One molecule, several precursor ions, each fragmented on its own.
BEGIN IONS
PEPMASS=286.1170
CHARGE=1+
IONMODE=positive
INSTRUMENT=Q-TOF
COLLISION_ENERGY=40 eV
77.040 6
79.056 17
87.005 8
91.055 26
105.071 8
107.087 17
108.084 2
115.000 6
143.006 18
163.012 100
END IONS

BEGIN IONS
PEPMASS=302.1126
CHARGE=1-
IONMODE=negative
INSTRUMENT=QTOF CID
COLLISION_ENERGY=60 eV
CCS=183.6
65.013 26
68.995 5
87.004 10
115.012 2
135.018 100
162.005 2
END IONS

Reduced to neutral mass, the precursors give 303.1203 from 286.1170 as [M+H-H2O]+, 303.1199 from 302.1126 as [M-H]-.
Question: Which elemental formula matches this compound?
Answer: C13H16F3N3O2
Question: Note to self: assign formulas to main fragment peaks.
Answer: from the [M-H]- precursor, 135.018 C4H2F3N2-, 68.995 CF3-, 65.013 C3HN2-
Question: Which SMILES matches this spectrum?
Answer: O=C(NCC1(C2(O)CCC2)CC1)c1cc(C(F)(F)F)n[nH]1
